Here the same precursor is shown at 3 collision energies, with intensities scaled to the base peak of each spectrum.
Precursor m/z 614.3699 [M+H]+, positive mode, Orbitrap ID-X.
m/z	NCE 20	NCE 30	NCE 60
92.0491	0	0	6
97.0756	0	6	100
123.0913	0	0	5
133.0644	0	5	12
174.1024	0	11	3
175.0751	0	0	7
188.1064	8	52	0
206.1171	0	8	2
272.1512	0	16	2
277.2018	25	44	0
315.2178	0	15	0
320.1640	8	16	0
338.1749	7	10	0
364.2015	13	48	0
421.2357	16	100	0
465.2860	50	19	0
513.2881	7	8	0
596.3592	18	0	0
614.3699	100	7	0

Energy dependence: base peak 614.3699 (C36H48N5O4+) at low CE -> 97.0756 (C5H9N2+) at high CE.
Annotated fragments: 596.3592 C36H46N5O3+, 465.2860 C27H37N4O3+, 364.2015 C22H26N3O2+, 338.1749 C21H24NO3+, 320.1640 C21H22NO2+, 315.2178 C18H27N4O+, 277.2018 C15H25N4O+, 188.1064 C12H14NO+. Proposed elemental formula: C36H47N5O4. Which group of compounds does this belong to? Amino acids, peptides, and analogues. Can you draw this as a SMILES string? c1ccccc1CC(CC(O)CN1CCN(Cc2cccnc2)CC1C(=O)NC(C)(C)C)C(=O)NC1c2ccccc2CC1O. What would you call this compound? indinavir.
